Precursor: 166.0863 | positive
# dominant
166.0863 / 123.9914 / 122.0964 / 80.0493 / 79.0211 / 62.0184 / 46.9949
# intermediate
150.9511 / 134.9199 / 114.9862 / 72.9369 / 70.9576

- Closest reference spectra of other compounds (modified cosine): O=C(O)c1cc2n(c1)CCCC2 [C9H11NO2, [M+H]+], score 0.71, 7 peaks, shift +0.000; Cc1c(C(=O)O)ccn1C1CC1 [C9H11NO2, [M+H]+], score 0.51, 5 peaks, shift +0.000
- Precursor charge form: [M+H]+
- Exact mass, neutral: 165.0790
- Which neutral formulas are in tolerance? C9H11NO2 (+0.3 ppm)
- Which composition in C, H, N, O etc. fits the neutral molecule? C9H11NO2
- formula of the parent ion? C9H12NO2+
- From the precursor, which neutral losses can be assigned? CO2 (carbon dioxide) to 122.0964
- Which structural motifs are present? carboxylic acid
- Inferred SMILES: O=C(O)c1ccn2c1CCCC2
- Compound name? 5,6,7,8-tetrahydroindolizine-1-carboxylic acid
- Instrument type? Orbitrap ID-X
- Collision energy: stepped or merged NCE 20/30/60
